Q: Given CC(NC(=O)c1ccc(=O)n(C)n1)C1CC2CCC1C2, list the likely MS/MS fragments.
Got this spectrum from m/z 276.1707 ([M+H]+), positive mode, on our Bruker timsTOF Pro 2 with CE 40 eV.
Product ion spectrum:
67.0544 24 C5H7+
79.0541 8 C6H7+
80.0144 3 C4H2NO+
81.0703 100 C6H9+
82.0291 3 C4H4NO+
94.0299 2 C5H4NO+
95.0879 2 C7H11+
111.0560 31 C5H7N2O+
123.1175 8 C9H15+
137.0356 6 C6H5N2O2+
154.0612 53 C6H8N3O2+
276.1712 33 C15H22N3O2+
